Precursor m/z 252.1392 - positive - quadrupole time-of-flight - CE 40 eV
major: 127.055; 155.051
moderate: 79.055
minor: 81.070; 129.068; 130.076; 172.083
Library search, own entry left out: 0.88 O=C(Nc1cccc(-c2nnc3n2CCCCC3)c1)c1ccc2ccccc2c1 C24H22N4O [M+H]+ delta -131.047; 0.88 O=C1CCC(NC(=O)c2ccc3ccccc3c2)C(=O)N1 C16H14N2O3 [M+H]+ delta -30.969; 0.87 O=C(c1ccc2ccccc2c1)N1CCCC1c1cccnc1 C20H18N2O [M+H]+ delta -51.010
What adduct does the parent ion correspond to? [M+H-H2O]+
Possible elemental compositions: C17H19NO2 (+3.4 ppm), C7H17F2N7O2 (+4.9 ppm), C10H16FN7O (+9.1 ppm); 16 CHNOPSFCl formulas within 10 ppm
State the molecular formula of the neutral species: C17H19NO2
Putative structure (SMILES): O=C(NCC1CCCC1O)c1ccc2ccccc2c1
